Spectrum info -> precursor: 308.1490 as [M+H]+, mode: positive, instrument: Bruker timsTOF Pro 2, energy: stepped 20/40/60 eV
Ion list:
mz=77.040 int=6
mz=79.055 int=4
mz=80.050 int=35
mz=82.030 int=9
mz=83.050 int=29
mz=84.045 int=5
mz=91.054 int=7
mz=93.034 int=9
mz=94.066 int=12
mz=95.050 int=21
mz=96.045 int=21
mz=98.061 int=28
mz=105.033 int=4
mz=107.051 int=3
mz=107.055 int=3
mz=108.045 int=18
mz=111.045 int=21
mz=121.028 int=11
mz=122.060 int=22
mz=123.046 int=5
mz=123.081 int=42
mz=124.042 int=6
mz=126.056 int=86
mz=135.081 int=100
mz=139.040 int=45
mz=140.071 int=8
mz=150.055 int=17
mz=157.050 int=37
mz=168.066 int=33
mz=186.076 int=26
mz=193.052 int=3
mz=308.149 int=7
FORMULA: C16H21NO5
SMILES: CC1(C)CN(C(=O)C2=CC(O)C(O)C(O)C2)C1c1ccco1
